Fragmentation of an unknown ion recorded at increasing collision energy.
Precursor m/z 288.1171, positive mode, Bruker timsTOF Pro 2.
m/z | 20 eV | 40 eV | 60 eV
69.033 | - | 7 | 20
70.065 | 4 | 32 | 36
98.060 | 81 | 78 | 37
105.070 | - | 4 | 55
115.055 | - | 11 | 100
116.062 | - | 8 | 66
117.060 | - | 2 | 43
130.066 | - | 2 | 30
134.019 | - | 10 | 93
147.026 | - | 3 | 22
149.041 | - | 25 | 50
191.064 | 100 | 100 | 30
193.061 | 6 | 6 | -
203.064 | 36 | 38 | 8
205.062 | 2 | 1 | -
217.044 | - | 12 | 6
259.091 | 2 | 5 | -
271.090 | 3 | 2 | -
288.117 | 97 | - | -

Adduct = [M+H]+
Fragments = 217.044 C11H9N2OS+; 203.064 C11H11N2S+; 191.064 C10H11N2S+; 98.060 C5H8NO+; 70.065 C4H8N+; 69.033 C4H5O+
Formula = C15H17N3OS
Smiles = Cc1ccccc1-c1cnc(NC(=O)C2CCNC2)s1
